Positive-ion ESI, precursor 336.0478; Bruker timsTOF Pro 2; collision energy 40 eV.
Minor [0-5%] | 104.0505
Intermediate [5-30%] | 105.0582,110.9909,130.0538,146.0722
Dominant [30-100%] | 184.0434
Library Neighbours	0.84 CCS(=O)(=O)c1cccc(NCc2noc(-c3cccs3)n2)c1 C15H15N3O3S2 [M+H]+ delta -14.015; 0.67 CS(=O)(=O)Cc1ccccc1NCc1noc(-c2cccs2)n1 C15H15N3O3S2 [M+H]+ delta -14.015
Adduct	[M+H]+
Candidate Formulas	C10H16ClF2NO5S (-0.2 ppm), C14H13N3O3S2 (+2.1 ppm), C8H11Cl2N9O2 (-2.2 ppm); 97 CHNOPSFCl formulas within 10 ppm
Formula	C14H13N3O3S2
Groups	sulfone; aniline nitrogen; benzene ring; thiophene
Smiles	CS(=O)(=O)c1cccc(NCc2noc(-c3cccs3)n2)c1
